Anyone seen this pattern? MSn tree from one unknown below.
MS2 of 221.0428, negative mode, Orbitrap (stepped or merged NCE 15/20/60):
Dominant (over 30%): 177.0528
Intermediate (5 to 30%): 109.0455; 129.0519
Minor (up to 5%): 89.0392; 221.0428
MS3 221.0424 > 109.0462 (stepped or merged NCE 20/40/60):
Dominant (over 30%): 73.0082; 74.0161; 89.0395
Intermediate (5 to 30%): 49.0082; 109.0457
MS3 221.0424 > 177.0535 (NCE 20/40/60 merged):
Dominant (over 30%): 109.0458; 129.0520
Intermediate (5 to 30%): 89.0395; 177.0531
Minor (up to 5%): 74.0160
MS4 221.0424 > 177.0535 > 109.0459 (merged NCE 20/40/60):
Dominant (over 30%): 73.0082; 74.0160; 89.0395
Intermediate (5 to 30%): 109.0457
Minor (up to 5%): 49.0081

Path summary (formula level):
C9H8F3O3- -(CO2)-> C8H8F3O-
adduct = [M-H]-
formula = C9H9F3O3
smiles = CC(C)c1occ(C(F)(F)F)c1C(=O)O
